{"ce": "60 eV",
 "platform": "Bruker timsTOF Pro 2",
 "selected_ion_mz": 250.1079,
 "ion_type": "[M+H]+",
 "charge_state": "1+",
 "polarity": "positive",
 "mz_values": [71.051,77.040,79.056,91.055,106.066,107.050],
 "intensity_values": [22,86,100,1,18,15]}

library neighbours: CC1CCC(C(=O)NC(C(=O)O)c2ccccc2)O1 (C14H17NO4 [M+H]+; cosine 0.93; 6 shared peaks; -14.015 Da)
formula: C13H15NO4
fragments: 107.050 C7H7O+; 106.066 C7H8N+; 79.056 C6H7+; 77.040 C6H5+; 71.051 C4H7O+
smiles: c1ccccc1C(NC(=O)C1CCCO1)C(=O)O
